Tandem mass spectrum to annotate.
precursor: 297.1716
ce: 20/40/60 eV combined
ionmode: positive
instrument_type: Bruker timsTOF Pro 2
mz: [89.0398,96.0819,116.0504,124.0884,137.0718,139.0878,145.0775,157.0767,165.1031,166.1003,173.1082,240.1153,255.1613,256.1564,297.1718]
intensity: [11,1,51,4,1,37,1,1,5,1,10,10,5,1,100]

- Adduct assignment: [M+H]+
- Predicted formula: C17H20N4O
- Annotation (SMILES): Cc1nnc(C2CCCN(Cc3ccccc3C#N)C2C)o1
